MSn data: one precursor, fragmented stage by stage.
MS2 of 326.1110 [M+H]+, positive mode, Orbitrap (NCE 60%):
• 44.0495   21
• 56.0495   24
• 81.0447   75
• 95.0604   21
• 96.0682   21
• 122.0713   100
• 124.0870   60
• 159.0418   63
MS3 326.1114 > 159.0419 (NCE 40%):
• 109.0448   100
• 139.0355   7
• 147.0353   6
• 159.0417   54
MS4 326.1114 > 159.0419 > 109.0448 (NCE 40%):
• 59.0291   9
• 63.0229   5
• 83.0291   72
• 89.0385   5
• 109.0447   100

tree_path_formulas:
C15H15F3N3O2+ -(C7H9N3O2)-> C8H6F3+ -(CF2)-> C7H6F+
Formula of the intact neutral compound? C15H14F3N3O2
Annotated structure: O=C(C(O)c1cccc(C(F)(F)F)c1)N1CCn2ccnc2C1
